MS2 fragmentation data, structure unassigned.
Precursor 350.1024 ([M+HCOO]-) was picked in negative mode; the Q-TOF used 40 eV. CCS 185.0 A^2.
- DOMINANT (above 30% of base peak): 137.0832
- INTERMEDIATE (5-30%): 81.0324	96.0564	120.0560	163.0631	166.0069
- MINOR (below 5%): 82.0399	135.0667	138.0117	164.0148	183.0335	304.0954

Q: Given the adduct [M+HCOO]-, what is the neutral mass? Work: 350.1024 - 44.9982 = 305.1042 Da.
Accurate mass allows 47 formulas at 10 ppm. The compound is C14H16ClN5O (-0.5 ppm, 9 rings plus double bonds).
Product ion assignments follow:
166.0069 C8H5ClNO-, loss of C7H12N4O2
163.0631 C7H7N4O-, loss of C8H10ClNO2
137.0832 C6H9N4-, loss of C9H8ClNO3
120.0560 C6H6N3-, loss of C9H11ClN2O3
96.0564 C4H6N3-, loss of C11H11ClN2O3
Annotation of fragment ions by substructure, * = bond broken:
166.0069 *C(=O)NCc1cccc(Cl)c1
163.0631 *C(=O)NC1CCc2ncnn2C1
137.0832 *NC1CCc2ncnn2C1
120.0560 *C1CCc2ncnn2C1
We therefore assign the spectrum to O=C(NCc1cccc(Cl)c1)NC1CCc2ncnn2C1, a compound of formula C14H16ClN5O.
